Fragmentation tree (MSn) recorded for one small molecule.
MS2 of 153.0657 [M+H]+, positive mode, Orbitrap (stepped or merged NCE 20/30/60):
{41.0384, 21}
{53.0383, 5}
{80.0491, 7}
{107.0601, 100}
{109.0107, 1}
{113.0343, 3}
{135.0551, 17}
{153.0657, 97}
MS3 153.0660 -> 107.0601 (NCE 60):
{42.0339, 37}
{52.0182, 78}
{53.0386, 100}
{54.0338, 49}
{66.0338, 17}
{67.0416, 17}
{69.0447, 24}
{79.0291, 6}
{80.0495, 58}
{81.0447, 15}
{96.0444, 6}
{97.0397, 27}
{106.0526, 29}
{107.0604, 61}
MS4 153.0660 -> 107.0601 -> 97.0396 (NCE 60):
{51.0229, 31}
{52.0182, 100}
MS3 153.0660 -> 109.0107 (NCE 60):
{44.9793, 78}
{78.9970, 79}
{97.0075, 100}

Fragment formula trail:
C7H9N2O2+ -(CH2O2)-> C6H7N2+
Which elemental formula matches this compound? C7H8N2O2. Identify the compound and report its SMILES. C=CCn1ccnc1C(=O)O.
